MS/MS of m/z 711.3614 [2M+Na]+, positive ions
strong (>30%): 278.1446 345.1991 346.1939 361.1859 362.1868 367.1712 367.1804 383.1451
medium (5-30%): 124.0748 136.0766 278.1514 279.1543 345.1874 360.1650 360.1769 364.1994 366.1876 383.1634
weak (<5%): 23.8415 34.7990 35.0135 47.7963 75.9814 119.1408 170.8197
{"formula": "C18H24N4O3", "name": "N-[(3R)-1-(3-methyl-1,2-oxazole-5-carbonyl)piperidin-3-yl]-4-(1H-pyrrol-1-yl)butanamide", "smiles": "Cc1cc(C(=O)N2CCCC(NC(=O)CCCn3cccc3)C2)on1", "instrument": "Bruker timsTOF Pro 2", "collision_energy": "20/40/60 eV combined", "ccs": "255.7"}
